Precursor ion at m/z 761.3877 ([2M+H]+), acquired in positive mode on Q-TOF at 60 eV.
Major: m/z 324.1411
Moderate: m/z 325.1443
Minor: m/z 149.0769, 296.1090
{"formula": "C23H25FN2O2", "rdbe": "12", "groups": "amide; benzene ring; aryl fluoride", "smiles": "CN(Cc1ccc(C(=O)NC2CC2)cc1)C(=O)C1(c2cccc(F)c2)CCC1"}
